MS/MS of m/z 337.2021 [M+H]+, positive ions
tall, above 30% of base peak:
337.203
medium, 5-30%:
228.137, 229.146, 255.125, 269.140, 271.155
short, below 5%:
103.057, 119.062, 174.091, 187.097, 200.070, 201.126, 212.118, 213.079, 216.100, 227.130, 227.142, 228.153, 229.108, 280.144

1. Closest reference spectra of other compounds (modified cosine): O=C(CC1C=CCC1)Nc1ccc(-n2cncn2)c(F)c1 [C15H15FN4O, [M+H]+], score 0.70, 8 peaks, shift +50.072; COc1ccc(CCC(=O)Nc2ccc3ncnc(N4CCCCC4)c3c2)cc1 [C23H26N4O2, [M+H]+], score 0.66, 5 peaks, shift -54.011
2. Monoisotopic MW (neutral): 336.1950
3. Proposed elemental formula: C20H24N4O
4. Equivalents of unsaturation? 11
5. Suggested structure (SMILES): O=C(CC1C=CCC1)Nc1cccc(-c2nnc3n2CCCCC3)c1
6. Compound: 2-(cyclopent-2-en-1-yl)-N-(3-{5H,6H,7H,8H,9H-[1,2,4]triazolo[4,3-a]azepin-3-yl}phenyl)acetamide
7. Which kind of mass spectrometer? Bruker timsTOF Pro 2
8. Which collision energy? stepped 20/40/60 eV
9. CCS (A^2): 189.0
